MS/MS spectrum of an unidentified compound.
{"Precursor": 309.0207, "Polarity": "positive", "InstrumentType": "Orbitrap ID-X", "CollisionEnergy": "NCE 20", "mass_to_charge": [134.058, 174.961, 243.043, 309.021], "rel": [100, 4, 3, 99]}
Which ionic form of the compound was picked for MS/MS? [M+H]+
Mass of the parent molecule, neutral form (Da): 308.0135
PRECURSOR_FORMULA: C12H10ClN4O2S+
For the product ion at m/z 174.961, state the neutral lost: C6H6N4
Based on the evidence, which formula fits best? C12H9ClN4O2S
Which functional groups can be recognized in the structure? sulfonamide; benzene ring; pyridine; aryl chloride
Resolved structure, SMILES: O=S(=O)(Nc1cccn2ncnc12)c1ccc(Cl)cc1
Identified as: 4-CHLORO-N-{[1,2,4]TRIAZOLO[1,5-A]PYRIDIN-8-YL}BENZENE-1-SULFONAMIDE
